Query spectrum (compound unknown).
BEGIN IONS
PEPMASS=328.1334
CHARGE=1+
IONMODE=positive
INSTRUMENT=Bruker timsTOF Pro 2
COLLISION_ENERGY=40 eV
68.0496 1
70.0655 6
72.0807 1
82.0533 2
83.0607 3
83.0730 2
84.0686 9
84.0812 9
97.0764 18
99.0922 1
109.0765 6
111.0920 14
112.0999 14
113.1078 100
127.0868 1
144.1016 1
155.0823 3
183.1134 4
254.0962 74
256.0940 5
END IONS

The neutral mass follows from [M+H]+ as 328.1334 - 1.0073 = 327.1261 Da.
The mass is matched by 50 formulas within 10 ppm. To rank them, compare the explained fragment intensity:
C12H15F2N7O2 +1.8 ppm, 98%
C14H21N3O4S +2.6 ppm, 98%
C9H22ClN7O2S +5.2 ppm, 98%
C12H24ClFN3O2P -5.3 ppm, 98%
C11H19F2N3O6 +5.9 ppm, 98%
Tied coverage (C14H21N3O4S / C12H15F2N7O2). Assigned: C14H21N3O4S | +2.6 ppm | RDBE 6
Top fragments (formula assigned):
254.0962 C11H16N3O2S+, loss of C3H6O2 (methyl acetate or propionic acid)
113.1078 C6H13N2+, loss of C8H9NO4S
112.0999 C6H12N2+, loss of C8H10NO4S
111.0920 C6H11N2+, loss of C8H11NO4S
84.0686 C4H8N2+, loss of C10H14NO4S
Explained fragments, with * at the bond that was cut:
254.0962 *C(C)N1CCN(S(=O)(=O)c2cccnc2)CC1
113.1078 *C(C)N1CCN(*)CC1
112.0999 *C(C)N1CCN(*)CC1
111.0920 *C(C)N1CCN(*)CC1
The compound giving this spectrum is ethyl 2-[4-(pyridine-3-sulfonyl)piperazin-1-yl]propanoate, C14H21N3O4S, SMILES CCOC(=O)C(C)N1CCN(S(=O)(=O)c2cccnc2)CC1.
Similar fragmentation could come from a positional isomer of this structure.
